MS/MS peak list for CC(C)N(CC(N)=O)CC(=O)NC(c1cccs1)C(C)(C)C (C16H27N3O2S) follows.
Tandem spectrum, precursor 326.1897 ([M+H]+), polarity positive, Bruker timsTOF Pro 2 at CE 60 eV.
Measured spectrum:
strong (>30%): 111.027 97.011 [C5H5S+]
medium (5-30%): 153.073 [C9H13S+] 123.026 91.054 77.039 69.070 [C5H9+]
weak (<5%): 138.050 [C8H10S+] 125.042 105.070 99.007 67.054 [C5H7+]
